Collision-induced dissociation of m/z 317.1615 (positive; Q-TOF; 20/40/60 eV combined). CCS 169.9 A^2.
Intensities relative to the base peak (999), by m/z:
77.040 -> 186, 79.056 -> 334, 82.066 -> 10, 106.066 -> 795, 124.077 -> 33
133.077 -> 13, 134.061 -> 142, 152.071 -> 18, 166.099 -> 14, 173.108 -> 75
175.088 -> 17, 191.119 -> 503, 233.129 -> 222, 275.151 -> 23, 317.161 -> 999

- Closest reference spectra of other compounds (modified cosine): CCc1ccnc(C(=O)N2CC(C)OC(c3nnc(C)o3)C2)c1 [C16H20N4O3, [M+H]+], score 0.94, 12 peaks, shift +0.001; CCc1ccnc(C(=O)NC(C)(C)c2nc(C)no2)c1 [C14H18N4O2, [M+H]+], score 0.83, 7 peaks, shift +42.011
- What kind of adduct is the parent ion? [M+H]+
- Possible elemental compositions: C16H20N4O3 (+2.2 ppm), C14H17FN8 (-5.7 ppm), C11H26F2N4S2 (-7.8 ppm), C9H25FN6OS2 (+8.5 ppm); 36 CHNOPSFCl formulas within 10 ppm
- Give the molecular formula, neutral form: C16H20N4O3
- Best-matching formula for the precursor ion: C16H21N4O3+
- MS2 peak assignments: 233.129 C13H17N2O2+; 191.119 C11H15N2O+; 173.108 C11H13N2+; 134.061 C8H8NO+; 106.066 C7H8N+; 77.040 C6H5+
- IHD? 9
- Elucidated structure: c1(C)nnc(C2CN(C(=O)c3cccc(CC)n3)CC(C)O2)o1
